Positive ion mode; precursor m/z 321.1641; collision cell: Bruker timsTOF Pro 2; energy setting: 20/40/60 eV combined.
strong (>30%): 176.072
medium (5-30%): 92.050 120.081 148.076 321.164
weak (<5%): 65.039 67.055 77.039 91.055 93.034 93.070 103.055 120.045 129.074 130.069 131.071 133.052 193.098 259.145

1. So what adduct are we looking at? [M+H]+
2. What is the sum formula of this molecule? C17H24N2O2S
3. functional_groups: amide, thioether, benzene ring
4. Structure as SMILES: CCSC1CCCC1NC(=O)c1cccc(NC(=O)CC)c1
